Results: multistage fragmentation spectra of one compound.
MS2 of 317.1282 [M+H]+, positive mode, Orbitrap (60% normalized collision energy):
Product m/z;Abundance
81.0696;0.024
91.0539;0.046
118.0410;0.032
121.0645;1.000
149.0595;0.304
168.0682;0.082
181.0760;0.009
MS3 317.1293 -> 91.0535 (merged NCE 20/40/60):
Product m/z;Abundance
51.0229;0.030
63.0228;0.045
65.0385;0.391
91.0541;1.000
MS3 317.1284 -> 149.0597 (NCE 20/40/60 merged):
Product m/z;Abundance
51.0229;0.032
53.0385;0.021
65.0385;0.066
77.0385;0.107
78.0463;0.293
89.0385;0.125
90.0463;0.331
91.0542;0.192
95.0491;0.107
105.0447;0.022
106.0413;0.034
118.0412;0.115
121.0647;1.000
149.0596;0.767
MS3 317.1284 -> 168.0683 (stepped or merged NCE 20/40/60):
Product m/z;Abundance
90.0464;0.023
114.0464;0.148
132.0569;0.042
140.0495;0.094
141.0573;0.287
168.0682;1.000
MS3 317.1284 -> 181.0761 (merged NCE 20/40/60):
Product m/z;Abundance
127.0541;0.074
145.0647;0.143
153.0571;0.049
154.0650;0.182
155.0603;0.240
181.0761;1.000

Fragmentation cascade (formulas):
C20H17N2O2+ -(C13H10N2O2)-> C7H7+
C20H17N2O2+ -(C11H8N2)-> C9H9O2+
C20H17N2O2+ -(C9H9O2)-> C11H8N2+
C20H17N2O2+ -(C8H8O2)-> C12H9N2+
Composition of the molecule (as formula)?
C20H16N2O2
Structure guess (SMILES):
CC(=O)Oc1ccc(Cn2cnc3cc4ccccc4cc32)cc1
